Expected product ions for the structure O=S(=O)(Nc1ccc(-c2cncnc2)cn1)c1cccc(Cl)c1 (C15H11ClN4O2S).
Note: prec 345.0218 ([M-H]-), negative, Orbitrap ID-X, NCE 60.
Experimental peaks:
strong (>30%): 169.052 171.068
medium (5-30%): 103.030 144.057 177.023
weak (<5%): 50.003 126.012 141.046 142.041 150.012 254.050 281.061
